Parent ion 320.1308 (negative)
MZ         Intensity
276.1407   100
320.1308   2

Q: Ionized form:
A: [M-H]-
Q: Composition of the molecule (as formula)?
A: C17H20FNO4
Q: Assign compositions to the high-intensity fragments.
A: 276.1407 C16H19FNO2-
Q: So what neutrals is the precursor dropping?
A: CO2 (carbon dioxide) to 276.1407
Q: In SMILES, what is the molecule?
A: CC1(C(=O)N2CCc3cc(F)c(C(=O)O)cc3C2)CCCOC1
Q: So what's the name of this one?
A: 6-fluoro-2-(3-methyloxane-3-carbonyl)-1,2,3,4-tetrahydroisoquinoline-7-carboxylic acid
Q: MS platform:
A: Bruker timsTOF Pro 2
Q: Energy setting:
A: 20 eV
Q: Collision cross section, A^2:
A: 185.5
